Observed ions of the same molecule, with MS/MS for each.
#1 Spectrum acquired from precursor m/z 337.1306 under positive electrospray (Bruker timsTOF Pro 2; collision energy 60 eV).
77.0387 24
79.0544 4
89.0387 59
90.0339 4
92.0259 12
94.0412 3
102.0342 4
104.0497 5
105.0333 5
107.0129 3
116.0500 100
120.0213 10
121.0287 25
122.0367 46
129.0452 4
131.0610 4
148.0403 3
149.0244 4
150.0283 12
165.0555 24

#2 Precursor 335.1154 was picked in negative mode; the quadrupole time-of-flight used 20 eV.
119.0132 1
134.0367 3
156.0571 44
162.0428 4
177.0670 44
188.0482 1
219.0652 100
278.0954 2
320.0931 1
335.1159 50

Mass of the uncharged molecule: 336.1233 from 337.1306 as [M+H]+, 336.1227 from 335.1154 as [M-H]-.
formula: C18H16N4O3
fragments: from the [M+H]+ precursor, 121.0287 C7H5O2+; 116.0500 C8H6N+; 104.0497 C7H6N+; 89.0387 C7H5+; 77.0387 C6H5+
smiles: C(#N)c1cccc(CNc2nnc(-c3cccc(OC)c3OC)o2)c1
